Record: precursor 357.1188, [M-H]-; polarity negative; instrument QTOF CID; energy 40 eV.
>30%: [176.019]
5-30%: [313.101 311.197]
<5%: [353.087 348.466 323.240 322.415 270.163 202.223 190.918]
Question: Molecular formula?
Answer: C15H17F3N4O3
Question: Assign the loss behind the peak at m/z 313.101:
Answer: CH2NO
Question: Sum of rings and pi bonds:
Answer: 8
Question: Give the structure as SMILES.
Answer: COc1cc(C(F)(F)F)ncc1NC(=O)NC1CC(=O)N(C2CC2)C1
Question: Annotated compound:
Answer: 3-(1-cyclopropyl-5-oxopyrrolidin-3-yl)-1-[4-methoxy-6-(trifluoromethyl)pyridin-3-yl]urea
